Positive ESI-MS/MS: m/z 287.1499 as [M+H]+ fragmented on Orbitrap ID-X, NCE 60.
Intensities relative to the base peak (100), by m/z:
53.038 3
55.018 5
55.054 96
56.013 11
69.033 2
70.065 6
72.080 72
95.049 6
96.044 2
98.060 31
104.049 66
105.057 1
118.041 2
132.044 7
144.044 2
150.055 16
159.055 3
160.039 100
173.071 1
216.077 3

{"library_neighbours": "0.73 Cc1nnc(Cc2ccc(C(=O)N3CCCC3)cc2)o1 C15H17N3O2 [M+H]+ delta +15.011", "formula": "C15H18N4O2", "diagnostic_ions": "70.065 = pyrrolinium (proline/pyrrolidine immonium)", "rdbe": "9", "smiles": "Cc1noc(-c2ccc(C)c(NC(=O)N3CCCC3)c2)n1"}
